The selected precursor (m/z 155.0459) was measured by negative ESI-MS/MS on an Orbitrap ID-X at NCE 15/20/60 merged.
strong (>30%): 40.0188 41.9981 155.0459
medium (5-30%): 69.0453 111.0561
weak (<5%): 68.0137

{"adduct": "[M-H]-", "neutral_mass": "156.0535", "candidate_formulas": "C4H10F2N2S (-0.6 ppm), C6H8N2O3 (-2.0 ppm)", "formula": "C6H8N2O3", "precursor_ion": "C6H7N2O3-", "fragments": "111.0561 C5H7N2O-, 69.0453 C3H5N2-, 41.9981 CNO-", "diagnostic_ions": "41.9981 = cyanate", "rdbe": "4", "groups": "carboxylic acid, pyrazole", "smiles": "CCn1[nH]c(C(=O)O)cc1=O"}
